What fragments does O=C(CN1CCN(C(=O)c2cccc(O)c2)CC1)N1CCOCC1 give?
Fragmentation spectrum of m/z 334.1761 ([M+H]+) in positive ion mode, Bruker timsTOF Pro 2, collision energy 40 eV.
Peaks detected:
93.034=11 = C6H5O+; 121.029=100 = C7H5O2+; 164.071=14 = C9H10NO2+; 190.087=5 = C11H12NO2+; 219.114=34 = C12H15N2O2+
CCS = 186.7
